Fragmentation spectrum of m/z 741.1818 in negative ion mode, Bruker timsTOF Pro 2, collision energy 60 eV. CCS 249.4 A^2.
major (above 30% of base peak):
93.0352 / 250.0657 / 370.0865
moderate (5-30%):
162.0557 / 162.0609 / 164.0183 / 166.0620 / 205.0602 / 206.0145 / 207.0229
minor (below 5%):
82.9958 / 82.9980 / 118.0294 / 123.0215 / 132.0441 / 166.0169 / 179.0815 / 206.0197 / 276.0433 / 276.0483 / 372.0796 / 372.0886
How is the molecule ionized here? [2M-H]-. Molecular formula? C18H17N3O4S. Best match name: 4-hydroxy-N-(2-{[5-methyl-2-(thiophen-2-yl)-1,3-oxazol-4-yl]formamido}ethyl)benzamide. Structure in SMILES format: Cc1oc(-c2cccs2)nc1C(=O)NCCNC(=O)c1ccc(O)cc1.
